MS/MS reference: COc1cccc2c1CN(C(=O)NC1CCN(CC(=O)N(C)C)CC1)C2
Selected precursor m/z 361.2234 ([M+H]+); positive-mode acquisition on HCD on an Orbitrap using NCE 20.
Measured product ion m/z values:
212.1395 : 100 C10H18N3O2+ / 197.1645 : 6 / 139.0868 : 6 C7H11N2O+
